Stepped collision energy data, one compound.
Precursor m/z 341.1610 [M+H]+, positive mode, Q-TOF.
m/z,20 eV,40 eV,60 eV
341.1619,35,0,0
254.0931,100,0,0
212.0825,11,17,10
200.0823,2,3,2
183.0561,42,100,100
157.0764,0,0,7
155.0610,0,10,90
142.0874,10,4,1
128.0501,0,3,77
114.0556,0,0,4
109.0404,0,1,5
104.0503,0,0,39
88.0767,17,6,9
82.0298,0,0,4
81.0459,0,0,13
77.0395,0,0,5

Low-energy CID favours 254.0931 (C14H12N3O2+), whereas high-energy CID favours 183.0561 (C11H7N2O+).
{"formula": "C18H20N4O3", "smiles": "O=C(NCCC(=O)N1CCOCC1)c1cnc(-c2ccccc2)nc1"}
